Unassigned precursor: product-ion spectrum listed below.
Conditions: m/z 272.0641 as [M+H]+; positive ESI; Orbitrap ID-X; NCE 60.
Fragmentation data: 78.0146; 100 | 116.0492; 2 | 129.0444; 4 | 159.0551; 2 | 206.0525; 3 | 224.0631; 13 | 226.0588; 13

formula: C11H8F3N3O2
groups: carboxylic acid; aniline nitrogen; benzene ring; pyrimidine; trifluoromethyl
smiles: c12ccccc1nc(C(F)(F)F)nc2NCC(=O)O
